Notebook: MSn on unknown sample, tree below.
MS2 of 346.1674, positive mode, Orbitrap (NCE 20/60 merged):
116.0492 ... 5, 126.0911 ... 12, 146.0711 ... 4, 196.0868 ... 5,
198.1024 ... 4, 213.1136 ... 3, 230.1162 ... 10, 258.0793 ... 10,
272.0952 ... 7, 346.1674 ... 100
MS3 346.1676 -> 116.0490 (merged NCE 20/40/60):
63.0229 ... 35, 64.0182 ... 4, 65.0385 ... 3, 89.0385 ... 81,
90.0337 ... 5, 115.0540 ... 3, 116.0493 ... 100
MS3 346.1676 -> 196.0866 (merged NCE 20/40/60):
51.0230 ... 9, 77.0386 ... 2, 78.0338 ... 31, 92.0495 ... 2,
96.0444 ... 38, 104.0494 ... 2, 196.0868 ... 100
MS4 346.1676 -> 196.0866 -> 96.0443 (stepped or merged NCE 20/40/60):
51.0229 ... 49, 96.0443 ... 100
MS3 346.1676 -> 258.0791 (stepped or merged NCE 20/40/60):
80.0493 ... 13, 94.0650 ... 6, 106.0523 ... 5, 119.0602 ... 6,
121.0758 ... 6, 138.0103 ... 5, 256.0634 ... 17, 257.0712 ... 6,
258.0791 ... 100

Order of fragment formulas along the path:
C19H25ClN3O+ -(C7H15ClO)-> C12H10N3+
C19H25ClN3O+ -(C5H12O)-> C14H13ClN3+
Question: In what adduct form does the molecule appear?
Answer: [M+H]+
Question: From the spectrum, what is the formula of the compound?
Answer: C19H24ClN3O
Question: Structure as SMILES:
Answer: CCCCc1c(C)nc(-c2ccc(Cl)cc2)nc1N1CCOCC1
